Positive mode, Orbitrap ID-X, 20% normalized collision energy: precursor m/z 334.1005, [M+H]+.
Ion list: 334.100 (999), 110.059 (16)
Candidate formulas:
C12H25Cl2NO3S (0.0 ppm), C19H15N3OS (-1.1 ppm), C10H21ClFN3O4S (+2.1 ppm), C14H15F4N3S (+2.8 ppm); 37 CHNOPSFCl formulas within 5 ppm
What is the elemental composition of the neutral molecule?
C19H15N3OS
What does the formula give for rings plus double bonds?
14
Output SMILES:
Cc1ccc(-c2csc3c(=O)n(Cc4ccccn4)cnc23)cc1
Name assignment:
7-(4-METHYLPHENYL)-3-[(PYRIDIN-2-YL)METHYL]-3H,4H-THIENO[3,2-D]PYRIMIDIN-4-ONE
